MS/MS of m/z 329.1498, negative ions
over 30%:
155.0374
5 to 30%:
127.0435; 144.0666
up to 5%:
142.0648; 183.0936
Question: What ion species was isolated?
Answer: [M-H]-
Question: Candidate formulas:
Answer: C15H26ClF3O2 (-0.8 ppm), C19H23FN2S (+1.4 ppm), C18H22N2O4 (-2.7 ppm), C21H21F3 (-7.4 ppm), C9H18F4N8O (+9.4 ppm); 46 CHNOPSFCl formulas within 10 ppm
Question: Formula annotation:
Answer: C18H22N2O4
Question: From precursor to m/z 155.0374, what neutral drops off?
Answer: C8H16NO3
Question: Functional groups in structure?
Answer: carboxylic acid; amide; benzene ring; indole; morpholine
Question: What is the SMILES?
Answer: CCn1cc(CC(=O)N2CCOC(CC(=O)O)C2)c2ccccc21
Question: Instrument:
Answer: Bruker timsTOF Pro 2
Question: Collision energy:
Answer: 60 eV
Question: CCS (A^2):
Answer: 186.5
